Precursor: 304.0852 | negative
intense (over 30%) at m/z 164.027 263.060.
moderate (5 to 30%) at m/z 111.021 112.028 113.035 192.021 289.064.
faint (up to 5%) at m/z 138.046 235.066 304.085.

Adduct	[M-H]-
Formula	C15H16ClN3O2
Fragments	289.064 C14H12ClN3O2-, 263.060 C13H12ClN2O2-, 164.027 C9H7ClN-
Smiles	Cc1noc(C)c1NC(=O)NC1CCc2c(Cl)cccc21
Instrument	Bruker timsTOF Pro 2
Collision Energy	20 eV
Ccs	184.0
